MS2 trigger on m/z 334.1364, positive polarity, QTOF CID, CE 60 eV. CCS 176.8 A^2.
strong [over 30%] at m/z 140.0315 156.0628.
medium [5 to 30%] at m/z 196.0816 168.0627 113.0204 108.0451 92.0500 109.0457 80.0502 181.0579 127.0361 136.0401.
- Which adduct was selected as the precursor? [M+H]+
- Proposed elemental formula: C17H17F2N3O2
- Enter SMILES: c1ccnc(CN2CCN(c3cc(F)ccc3F)CC2)c1C(=O)O
